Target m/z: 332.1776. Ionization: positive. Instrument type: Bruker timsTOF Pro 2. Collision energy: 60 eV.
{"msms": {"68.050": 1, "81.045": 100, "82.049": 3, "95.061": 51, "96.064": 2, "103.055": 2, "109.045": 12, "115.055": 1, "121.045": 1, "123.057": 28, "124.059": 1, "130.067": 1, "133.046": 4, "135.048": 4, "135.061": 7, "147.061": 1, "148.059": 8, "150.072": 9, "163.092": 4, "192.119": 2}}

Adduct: [M+H]+
Anyone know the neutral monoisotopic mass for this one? 331.1696
Elemental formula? C18H22FN3O2
What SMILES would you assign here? O=C(CCc1cnc[nH]1)N1CCC(O)(Cc2ccccc2F)CC1
